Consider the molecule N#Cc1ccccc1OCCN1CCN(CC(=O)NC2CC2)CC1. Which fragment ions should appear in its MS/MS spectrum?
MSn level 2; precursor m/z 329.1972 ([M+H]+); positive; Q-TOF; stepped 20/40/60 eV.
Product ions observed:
# Ion m/z,Abundance,ion
329.1979,999,C18H25N4O2+
244.1448,692,C14H18N3O+
98.0844,406,C5H10N2+
201.1026,115,C12H13N2O+
146.0605,94,C9H8NO+
70.0658,84,C4H8N+
97.0765,83,C5H9N2+
126.1156,77,C7H14N2+
229.1213,71,
111.0922,45,C6H11N2+
82.0658,44,C5H8N+
97.0892,40,C6H11N+
